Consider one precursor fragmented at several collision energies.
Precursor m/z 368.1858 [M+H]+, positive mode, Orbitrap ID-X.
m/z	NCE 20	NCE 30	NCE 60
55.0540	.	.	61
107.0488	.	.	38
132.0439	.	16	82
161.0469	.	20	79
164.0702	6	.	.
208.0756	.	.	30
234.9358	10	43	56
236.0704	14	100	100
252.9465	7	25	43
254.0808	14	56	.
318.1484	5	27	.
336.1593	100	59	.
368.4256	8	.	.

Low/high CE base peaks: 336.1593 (C21H22NO3+) / 236.0704 (C15H10NO2+).
Peak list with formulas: 336.1593 C21H22NO3+, 318.1484 C21H20NO2+, 254.0808 C15H12NO3+, 236.0704 C15H10NO2+, 208.0756 C14H10NO+, 161.0469 C9H7NO2+, 132.0439 C8H6NO+, 107.0488 C7H7O+. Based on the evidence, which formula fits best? C22H25NO4. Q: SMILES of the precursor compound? COC(=O)c1ccccc1NC(=O)COc1ccc(C2CCCCC2)cc1.
